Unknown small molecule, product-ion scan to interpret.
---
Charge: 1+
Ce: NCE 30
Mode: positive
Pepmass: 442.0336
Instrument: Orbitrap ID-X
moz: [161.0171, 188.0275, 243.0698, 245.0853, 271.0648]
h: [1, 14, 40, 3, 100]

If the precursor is [M+H]+, then M = 442.0336 - 1.0073 = 441.0263 Da.
The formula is C19H16BrN5OS (+1.0 ppm, RDBE 14).
Product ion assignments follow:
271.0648 C13H11N4OS+, loss of C6H6BrN
245.0853 C12H13N4S+, loss of C7H4BrNO
243.0698 C12H11N4S+, loss of C7H6BrNO
Verdict: CCc1nnc2c(SCC(=O)Nc3ccccc3Br)nc3ccccc3n12 (formula C19H16BrN5OS).
Caveat: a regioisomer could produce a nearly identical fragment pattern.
